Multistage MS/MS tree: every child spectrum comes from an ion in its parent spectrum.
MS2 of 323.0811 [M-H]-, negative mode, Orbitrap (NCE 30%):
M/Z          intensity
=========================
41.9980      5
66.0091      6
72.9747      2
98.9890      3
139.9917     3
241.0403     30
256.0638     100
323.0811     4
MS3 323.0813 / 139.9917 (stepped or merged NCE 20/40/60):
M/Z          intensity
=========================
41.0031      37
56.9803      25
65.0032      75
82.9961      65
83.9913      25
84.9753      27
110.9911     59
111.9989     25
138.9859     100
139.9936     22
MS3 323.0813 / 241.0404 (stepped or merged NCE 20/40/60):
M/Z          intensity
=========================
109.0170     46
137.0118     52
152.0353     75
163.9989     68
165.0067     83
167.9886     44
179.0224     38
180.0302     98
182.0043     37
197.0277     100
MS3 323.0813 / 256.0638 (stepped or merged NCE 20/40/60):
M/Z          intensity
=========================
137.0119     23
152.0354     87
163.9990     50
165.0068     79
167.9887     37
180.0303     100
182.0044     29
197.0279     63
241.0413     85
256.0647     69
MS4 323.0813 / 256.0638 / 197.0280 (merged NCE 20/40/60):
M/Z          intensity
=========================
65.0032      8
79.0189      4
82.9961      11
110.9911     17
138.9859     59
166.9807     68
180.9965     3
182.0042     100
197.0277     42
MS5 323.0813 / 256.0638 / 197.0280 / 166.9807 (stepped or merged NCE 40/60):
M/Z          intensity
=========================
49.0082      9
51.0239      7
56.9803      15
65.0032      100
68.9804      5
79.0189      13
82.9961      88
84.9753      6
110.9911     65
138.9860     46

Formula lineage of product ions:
C13H15N4O4S-, minus C9H13NO3 gives C4H2N3OS-
C13H15N4O4S-, minus C2HN3 gives C11H14NO4S-, minus C2H5NO gives C9H9O3S-, minus C2H6 gives C7H3O3S-
formula	C13H16N4O4S
smiles	COc1cc(NC(=O)CSc2cn[nH]n2)cc(OC)c1OC
